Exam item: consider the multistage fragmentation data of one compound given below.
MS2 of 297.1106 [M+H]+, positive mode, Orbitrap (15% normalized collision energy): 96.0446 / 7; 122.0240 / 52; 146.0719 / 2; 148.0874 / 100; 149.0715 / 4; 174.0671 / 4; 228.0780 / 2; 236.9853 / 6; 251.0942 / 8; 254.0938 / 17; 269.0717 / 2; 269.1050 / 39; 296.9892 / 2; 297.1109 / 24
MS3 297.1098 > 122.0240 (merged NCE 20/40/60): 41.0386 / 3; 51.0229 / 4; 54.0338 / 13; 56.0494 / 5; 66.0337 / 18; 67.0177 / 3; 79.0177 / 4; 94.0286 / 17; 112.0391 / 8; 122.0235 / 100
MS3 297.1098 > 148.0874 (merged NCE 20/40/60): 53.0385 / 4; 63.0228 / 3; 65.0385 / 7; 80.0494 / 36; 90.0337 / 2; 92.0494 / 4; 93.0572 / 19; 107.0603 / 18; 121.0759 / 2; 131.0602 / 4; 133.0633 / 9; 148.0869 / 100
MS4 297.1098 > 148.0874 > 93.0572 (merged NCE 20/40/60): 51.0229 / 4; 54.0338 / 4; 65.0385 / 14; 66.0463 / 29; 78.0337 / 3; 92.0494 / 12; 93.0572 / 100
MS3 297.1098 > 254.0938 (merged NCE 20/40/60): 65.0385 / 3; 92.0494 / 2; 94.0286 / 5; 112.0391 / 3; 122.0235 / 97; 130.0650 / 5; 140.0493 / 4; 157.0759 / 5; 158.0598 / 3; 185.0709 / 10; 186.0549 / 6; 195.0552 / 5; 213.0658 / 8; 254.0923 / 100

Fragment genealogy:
C14H13N6O2+ -(C8H9N5)-> C6H4NO2+
C14H13N6O2+ -(HN3)-> C14H12N3O2+
Formula: C14H12N6O2
Smiles: Cc1nnnn1-c1cccc(NC(=O)c2ccc(=O)[nH]c2)c1
Name: 6-hydroxy-N-[3-(5-methyl-1H-1,2,3,4-tetrazol-1-yl)phenyl]pyridine-3-carboxamide
